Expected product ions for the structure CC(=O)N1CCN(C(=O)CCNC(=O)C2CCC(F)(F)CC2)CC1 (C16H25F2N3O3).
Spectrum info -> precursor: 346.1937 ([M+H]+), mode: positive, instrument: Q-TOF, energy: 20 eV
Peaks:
Major (above 30% of base peak): 218.099 129.103 346.194 326.188 | Moderate (5-30%): 183.113 198.093 200.140 176.088
Ion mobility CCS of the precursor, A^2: 186.1
